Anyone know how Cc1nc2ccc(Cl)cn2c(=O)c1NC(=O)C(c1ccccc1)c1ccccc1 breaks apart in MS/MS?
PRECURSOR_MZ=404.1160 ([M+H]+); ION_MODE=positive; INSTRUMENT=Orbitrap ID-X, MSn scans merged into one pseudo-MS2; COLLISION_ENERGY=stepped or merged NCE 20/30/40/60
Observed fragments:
|m/z|rel. int.|label|
|---|---|---|
|167.085|100|C13H11+|
|210.043|84|C9H9ClN3O+|
|165.070|58|C13H9+|
|152.062|43||
|404.115|32|C23H19ClN3O2+|
|155.037|32||
|175.074|15|C9H9N3O+|
|130.005|14||
|166.078|11|C13H10+|
|79.042|11||
|164.062|10||
|167.037|9|C8H8ClN2+|
|147.079|7|C8H9N3+|
|182.048|6|C8H9ClN3+|
|128.062|6||
|115.054|5||
|76.018|4||
|386.105|4|C23H17ClN3O+|
|119.060|4||
|111.995|4||
